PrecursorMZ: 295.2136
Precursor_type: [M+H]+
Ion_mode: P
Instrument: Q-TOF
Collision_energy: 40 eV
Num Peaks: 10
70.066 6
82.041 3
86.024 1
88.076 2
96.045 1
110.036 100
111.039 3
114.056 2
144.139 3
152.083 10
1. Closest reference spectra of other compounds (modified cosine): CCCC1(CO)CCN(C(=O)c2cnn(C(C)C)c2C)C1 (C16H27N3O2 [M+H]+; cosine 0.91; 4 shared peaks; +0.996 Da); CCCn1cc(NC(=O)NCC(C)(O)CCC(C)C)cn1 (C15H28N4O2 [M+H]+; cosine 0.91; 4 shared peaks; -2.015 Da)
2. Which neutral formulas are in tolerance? C12H27FN4O3 (-1.3 ppm), C15H26N4O2 (+2.5 ppm), C14H31ClN2O2 (-3.7 ppm), C10H27ClN8 (+5.4 ppm); 10 CHNOPSFCl formulas within 10 ppm
3. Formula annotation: C15H26N4O2
4. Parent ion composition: C15H27N4O2+
5. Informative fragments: 70.066 = pyrrolinium (proline/pyrrolidine immonium)
6. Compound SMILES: CC(C)COC1CCN(C(=O)Nc2cnn(C(C)C)c2)C1
